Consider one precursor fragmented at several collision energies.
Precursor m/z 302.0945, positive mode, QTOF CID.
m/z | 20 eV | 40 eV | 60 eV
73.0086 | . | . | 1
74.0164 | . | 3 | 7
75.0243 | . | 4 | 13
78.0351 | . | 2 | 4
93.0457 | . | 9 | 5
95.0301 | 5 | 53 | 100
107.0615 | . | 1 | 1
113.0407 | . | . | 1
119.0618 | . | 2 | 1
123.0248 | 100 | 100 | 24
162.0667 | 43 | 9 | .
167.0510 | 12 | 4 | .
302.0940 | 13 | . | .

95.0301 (C6H4F+) becomes the base peak at high energy, while 123.0248 (C7H4FO+) holds that role at low energy.
Question: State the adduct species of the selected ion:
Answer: [M+H]+
Question: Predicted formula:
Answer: C15H12FN3O3
Question: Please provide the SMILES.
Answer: O=C(OCCn1nc2ccccn2c1=O)c1cccc(F)c1
